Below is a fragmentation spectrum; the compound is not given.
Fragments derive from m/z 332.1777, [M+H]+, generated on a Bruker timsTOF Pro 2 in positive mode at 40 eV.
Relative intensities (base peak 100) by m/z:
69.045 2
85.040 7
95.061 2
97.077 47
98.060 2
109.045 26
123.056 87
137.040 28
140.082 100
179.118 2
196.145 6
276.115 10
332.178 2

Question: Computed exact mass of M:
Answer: 331.1696
Question: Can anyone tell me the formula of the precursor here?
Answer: C18H23FN3O2+
Question: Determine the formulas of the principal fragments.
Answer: 140.082 C6H10N3O+; 123.056 C6H7N2O+; 97.077 C5H9N2+
Question: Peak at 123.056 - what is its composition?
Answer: C6H7N2O+
Question: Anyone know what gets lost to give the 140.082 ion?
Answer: C12H13FO
Question: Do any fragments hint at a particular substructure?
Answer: 109.045 = fluorobenzyl
Question: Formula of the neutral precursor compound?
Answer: C18H22FN3O2
Question: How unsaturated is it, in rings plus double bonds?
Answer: 9
Question: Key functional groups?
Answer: amide, benzene ring, pyrazole, aryl fluoride
Question: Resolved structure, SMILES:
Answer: CCc1c(C(=O)NC2COc3cccc(F)c32)cnn1CC(C)C
